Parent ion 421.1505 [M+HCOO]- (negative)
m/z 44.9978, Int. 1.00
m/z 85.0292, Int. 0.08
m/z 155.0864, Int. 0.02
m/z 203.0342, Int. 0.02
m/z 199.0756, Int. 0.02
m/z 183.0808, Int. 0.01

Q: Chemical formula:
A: C20H24O7
Q: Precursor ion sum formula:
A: C21H25O9-
Q: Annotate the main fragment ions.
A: 85.0292 C4H5O2-; 44.9978 CHO2-
Q: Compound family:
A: Prenol lipids / Terpene lactones
Q: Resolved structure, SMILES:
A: C=C(C)C(=O)OC1C(C=O)=CCCC(CO)=CC2OC(=O)C(=C)C2C1OC
Q: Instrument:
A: Orbitrap ID-X
Q: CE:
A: NCE 60
